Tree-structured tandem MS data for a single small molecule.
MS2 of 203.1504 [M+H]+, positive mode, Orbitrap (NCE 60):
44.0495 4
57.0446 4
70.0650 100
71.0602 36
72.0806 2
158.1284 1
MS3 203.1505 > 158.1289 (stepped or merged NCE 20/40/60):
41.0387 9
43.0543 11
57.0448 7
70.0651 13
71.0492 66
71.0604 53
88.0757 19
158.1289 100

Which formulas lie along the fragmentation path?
C8H19N4O2+ -(CH3NO)-> C7H16N3O+
{"formula": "C8H18N4O2", "name": "Symmetric dimethylarginine", "smiles": "CN=C(NC)NCCCC(N)C(=O)O"}
